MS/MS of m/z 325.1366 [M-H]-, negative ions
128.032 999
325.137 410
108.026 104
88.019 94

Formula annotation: C16H20F2N2O3. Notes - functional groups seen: amide, benzene ring, aryl fluoride. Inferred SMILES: O(CC)C1CC(NC(=O)C(=O)Nc2cc(F)cc(F)c2)C1(C)C. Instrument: Bruker timsTOF Pro 2. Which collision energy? 20/40/60 eV combined. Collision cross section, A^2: 183.6.
